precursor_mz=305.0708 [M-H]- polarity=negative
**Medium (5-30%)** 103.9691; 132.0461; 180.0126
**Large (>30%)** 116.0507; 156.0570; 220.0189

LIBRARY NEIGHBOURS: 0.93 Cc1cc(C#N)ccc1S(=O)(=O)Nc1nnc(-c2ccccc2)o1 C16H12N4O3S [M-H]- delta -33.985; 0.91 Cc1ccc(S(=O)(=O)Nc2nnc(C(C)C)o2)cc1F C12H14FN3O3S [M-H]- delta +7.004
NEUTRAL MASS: 306.0787
FORMULA: C13H14N4O3S
FRAGMENTS: 220.0189 C9H6N3O2S-; 180.0126 C8H6NO2S-; 116.0507 C8H6N-
SMILES: CCCc1nnc(NS(=O)(=O)c2cccc(C)c2C#N)o1
NAME: 2-cyano-3-methyl-N-(5-propyl-1,3,4-oxadiazol-2-yl)benzene-1-sulfonamide
INSTRUMENT: Bruker timsTOF Pro 2
COLLISION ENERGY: 40 eV
CCS: 170.7
